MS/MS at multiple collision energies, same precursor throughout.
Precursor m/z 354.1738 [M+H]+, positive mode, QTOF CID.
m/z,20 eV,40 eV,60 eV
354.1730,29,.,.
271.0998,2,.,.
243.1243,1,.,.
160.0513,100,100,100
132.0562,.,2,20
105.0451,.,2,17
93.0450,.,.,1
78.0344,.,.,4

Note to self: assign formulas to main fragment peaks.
160.0513 C8H6N3O+; 105.0451 C6H5N2+
Candidate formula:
C19H20FN5O
Proposed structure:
Cc1ccn2ncc(C(=O)N3CCC(Nc4ccccc4F)CC3)c2n1
